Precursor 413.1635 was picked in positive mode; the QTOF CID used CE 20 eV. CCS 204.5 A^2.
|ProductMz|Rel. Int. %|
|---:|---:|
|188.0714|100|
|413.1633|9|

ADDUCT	[M+H]+
FORMULA	C23H25ClN2O3
FRAGMENTS	188.0714 C11H10NO2+
GROUPS	amide, lactam, benzene ring, aryl chloride
SMILES	CN1C(=O)CCc2cc(C(=O)NCC3(c4ccc(Cl)cc4)CCOCC3)ccc21
